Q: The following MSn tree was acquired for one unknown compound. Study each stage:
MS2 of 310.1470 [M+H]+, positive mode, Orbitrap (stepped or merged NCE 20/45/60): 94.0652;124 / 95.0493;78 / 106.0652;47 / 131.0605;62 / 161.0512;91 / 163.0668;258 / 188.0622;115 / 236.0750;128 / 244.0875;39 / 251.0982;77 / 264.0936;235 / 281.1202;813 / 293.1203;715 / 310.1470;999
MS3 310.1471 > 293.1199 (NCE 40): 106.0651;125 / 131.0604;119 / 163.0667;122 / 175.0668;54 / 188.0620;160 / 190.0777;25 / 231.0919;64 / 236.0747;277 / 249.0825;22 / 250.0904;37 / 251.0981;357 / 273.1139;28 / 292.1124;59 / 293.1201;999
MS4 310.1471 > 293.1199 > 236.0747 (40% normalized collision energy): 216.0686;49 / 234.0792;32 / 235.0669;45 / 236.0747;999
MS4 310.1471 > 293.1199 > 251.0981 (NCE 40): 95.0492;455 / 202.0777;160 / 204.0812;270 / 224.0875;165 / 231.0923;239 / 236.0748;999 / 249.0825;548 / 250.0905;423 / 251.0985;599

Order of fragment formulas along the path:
C17H17FN5+ -(H3N)-> C17H14FN4+ -(CH2N2)-> C16H12FN2+
What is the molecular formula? C17H16FN5
Based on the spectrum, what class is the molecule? Benzenoids > Benzene and substituted derivatives > Phenylmethylamines
Molecular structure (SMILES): NCc1ccc(Nc2ncc(F)c(Nc3ccccc3)n2)cc1
